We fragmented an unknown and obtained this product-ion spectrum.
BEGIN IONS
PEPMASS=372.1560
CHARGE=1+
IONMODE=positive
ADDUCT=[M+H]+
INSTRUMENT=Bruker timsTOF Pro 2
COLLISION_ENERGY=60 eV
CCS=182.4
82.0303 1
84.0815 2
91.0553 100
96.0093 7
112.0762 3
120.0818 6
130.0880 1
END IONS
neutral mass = 371.1481
fragments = 120.0818 C8H10N+, 96.0093 C4H2NO2+, 91.0553 C7H7+
formula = C19H21N3O5
rdbe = 11
groups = carboxylic acid; amide; benzene ring; piperidine; pyrimidine
smiles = O=C(O)C1CCCN(C(=O)Cn2c(=O)ccn(Cc3ccccc3)c2=O)C1
